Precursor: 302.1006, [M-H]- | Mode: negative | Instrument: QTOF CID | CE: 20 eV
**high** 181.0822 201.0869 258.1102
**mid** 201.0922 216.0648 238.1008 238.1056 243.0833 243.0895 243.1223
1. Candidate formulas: C14H16F3NO3 (-1.2 ppm), C7H13F4N7O2 (+3.9 ppm), C10H20F3N3S2 (+9.2 ppm); 41 CHNOPSFCl formulas within 10 ppm
2. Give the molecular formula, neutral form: C14H16F3NO3
3. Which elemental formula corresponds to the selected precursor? C14H15F3NO3-
4. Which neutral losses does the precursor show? CO2 (carbon dioxide) to 258.1102
5. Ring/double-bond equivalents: 6
6. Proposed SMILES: CN(Cc1cccc(C(F)(F)F)c1)C(=O)C(C)(C)C(=O)O
